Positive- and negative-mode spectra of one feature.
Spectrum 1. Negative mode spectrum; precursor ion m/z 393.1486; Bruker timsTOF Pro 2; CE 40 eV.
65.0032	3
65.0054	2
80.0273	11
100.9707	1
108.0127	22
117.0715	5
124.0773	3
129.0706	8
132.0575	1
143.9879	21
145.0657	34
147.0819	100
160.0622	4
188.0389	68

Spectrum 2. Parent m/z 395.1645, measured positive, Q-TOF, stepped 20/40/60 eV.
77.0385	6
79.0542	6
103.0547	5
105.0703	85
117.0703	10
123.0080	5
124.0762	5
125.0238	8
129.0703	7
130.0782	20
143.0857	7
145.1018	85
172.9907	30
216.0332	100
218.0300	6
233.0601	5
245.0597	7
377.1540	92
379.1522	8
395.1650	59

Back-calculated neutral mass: 394.1559 from 393.1486 as [M-H]-; 394.1572 from 395.1645 as [M+H]+.
FORMULA: C19H26N2O5S
FRAGMENTS: from the [M-H]- precursor, 188.0389 C7H10NO3S-, 147.0819 C10H11O-, 145.0657 C10H9O-, 143.9879 C5H4O3S-, 108.0127 C2H6NO2S-
SMILES: Cc1ccc(CC(CO)CNC(=O)c2cc(S(=O)(=O)N(C)C)c(C)o2)cc1
